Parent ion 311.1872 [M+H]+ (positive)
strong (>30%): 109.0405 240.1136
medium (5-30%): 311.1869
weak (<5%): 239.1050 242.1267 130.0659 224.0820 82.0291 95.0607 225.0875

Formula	C18H22N4O
Neutral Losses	C4H9N (pyrrolidine) to 240.1136
Rdbe	10
Smiles	Cn1cc(C(=O)N2CCc3c(CN4CCCC4)cccc32)cn1
Name	1-(1-methyl-1H-pyrazole-4-carbonyl)-4-[(pyrrolidin-1-yl)methyl]-2,3-dihydro-1H-indole
Instrument	Bruker timsTOF Pro 2
Collision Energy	stepped 20/40/60 eV
Ccs	183.1
